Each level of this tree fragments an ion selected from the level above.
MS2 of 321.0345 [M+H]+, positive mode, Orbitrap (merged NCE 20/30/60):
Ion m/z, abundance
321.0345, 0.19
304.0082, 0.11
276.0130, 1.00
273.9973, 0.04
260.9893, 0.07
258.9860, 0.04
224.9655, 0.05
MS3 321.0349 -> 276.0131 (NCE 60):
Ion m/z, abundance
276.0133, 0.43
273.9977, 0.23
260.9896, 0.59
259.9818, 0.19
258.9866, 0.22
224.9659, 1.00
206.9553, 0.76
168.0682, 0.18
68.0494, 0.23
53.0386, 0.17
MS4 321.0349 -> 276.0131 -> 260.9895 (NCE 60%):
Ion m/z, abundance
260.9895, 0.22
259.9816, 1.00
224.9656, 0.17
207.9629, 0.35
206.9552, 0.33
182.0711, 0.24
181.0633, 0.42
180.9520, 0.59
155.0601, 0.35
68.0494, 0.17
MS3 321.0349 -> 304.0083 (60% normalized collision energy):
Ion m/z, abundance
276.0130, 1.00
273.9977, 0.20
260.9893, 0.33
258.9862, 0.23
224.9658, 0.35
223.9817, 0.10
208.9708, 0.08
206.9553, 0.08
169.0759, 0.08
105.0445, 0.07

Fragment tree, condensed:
C13H14BrN4O+ -(CH3NO)-> C12H11BrN3+ -(CH3)-> C11H8BrN3+
C13H14BrN4O+ -(H3N)-> C13H11BrN3O+
Composition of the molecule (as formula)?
C13H13BrN4O
Deduced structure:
C1CCN(c2ncc3cc(Br)ccc3n2)C1C(N)=O
